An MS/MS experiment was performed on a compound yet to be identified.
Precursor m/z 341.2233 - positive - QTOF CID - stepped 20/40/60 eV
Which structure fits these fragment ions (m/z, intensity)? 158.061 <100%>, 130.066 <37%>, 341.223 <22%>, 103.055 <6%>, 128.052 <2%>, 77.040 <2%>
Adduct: [M+H]+
Formula: C21H28N2O2
Groups: amide; benzene ring; indole; piperidine
Smiles: Cn1ccc2c(C(=O)N3CCC(OC4CCCCC4)CC3)cccc21
Name: 4-[4-(cyclohexyloxy)piperidine-1-carbonyl]-1-methyl-1H-indole
